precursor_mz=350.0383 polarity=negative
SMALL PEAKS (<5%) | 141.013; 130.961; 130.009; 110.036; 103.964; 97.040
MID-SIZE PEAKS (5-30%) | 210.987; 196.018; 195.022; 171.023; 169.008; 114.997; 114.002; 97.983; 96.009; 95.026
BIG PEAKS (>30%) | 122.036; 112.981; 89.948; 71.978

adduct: [M-H]-
formula: C13H13N5O3S2
groups: amide; thioether; furan
smiles: Cc1cc(NC(=O)CSc2nnc(NCc3ccco3)s2)on1
instrument: Bruker timsTOF Pro 2
collision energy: 40 eV
ccs: 252.3
